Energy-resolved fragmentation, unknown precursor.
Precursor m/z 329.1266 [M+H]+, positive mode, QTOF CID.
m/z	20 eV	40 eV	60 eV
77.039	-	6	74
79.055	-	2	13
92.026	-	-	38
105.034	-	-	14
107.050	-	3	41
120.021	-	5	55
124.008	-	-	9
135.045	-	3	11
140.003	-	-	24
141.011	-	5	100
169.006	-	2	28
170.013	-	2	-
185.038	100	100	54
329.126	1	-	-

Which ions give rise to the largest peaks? 169.006 C8H6ClO2+; 141.011 C7H6ClO+; 140.003 C7H5ClO+; 135.045 C8H7O2+; 107.050 C7H7O+; 105.034 C7H5O+; 79.055 C6H7+; 77.039 C6H5+. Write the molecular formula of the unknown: C15H21ClN2O4. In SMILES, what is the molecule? COc1cc(CN2CCOC(C)C2C(N)=O)cc(Cl)c1OC.
